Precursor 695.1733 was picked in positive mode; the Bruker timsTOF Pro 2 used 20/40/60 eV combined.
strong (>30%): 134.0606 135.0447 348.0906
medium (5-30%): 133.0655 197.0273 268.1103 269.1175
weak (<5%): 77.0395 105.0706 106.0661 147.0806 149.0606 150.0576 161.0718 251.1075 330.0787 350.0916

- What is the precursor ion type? [2M+H]+
- What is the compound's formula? C17H17NO5S
- Assign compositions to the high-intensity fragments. 348.0906 C17H18NO5S+, 197.0273 C9H9O3S+, 135.0447 C8H7O2+, 134.0606 C8H8NO+, 133.0655 C9H9O+
- Are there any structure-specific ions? 77.0395 = phenyl
- 2D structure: O=C(O)c1cccc(CNS(=O)(=O)c2ccc3c(c2)CCCO3)c1
